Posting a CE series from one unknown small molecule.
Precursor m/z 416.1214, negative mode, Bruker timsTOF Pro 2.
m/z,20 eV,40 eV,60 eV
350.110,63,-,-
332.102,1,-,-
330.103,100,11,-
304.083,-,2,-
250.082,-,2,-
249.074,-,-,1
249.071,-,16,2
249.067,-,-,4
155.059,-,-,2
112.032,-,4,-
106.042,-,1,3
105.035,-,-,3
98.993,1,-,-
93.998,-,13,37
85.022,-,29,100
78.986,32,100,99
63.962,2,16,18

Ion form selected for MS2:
[M+HCOO]-
Give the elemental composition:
C15H19F2N5O2S
Candidate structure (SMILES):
CS(=O)(=O)N1CCc2c(cccc2NCc2ncnn2CC(F)F)C1
